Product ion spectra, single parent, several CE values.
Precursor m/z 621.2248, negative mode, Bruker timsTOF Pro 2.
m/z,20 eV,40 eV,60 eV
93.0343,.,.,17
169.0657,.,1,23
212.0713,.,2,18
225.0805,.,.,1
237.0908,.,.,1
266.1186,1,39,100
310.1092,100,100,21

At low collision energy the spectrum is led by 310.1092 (C18H16NO4-); at high energy, 266.1186 (C17H16NO2-) takes over.
Adduct	[2M-H]-
Fragments	310.1092 C18H16NO4-, 266.1186 C17H16NO2-, 212.0713 C13H10NO2-, 169.0657 C12H9O-, 93.0343 C6H5O-
Formula	C18H17NO4
Smiles	C1CC(C(=O)O)CN1C(=O)c1cccc(Oc2ccccc2)c1
